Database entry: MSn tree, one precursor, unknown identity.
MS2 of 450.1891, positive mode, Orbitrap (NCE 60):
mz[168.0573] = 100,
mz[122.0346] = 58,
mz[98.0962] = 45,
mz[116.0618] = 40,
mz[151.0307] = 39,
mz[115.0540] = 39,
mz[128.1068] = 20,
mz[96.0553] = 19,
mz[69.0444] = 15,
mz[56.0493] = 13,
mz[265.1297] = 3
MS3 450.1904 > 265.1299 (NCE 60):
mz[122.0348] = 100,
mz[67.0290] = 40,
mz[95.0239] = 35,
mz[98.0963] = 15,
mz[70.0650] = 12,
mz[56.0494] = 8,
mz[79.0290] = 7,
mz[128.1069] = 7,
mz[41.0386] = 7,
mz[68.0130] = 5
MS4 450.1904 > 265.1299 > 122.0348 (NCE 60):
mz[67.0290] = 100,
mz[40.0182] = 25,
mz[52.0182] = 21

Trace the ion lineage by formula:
C21H29ClN5O4+ -(C9H12ClNO)-> C12H17N4O3+ -(C7H13NO2)-> C5H4N3O+
- Which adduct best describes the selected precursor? [M+H]+
- Proposed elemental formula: C21H28ClN5O4
- Annotation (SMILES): CC1CN(C(=O)Cn2cc(NC(=O)NCC(C)(O)c3cccc(Cl)c3)cn2)CC(C)O1
